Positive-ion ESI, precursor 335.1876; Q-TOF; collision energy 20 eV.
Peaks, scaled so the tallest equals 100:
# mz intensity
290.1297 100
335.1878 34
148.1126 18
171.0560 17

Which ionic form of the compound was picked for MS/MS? [M+H]+
Possible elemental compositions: C20H22N4O (+2.9 ppm), C20H30S2 (+4.3 ppm), C15H28FN2O3P (-5.5 ppm); 31 CHNOPSFCl formulas within 10 ppm
Which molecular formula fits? C20H22N4O
Which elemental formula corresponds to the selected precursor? C20H23N4O+
Major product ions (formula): 290.1297 C18H16N3O+; 171.0560 C10H7N2O+; 148.1126 C10H14N+
Which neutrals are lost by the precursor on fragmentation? C2H7N (dimethylamine or ethylamine) to 290.1297
What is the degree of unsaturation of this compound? 12
Which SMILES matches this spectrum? CN(C)CC(NC(=O)c1ccc(-n2cccn2)cc1)c1ccccc1
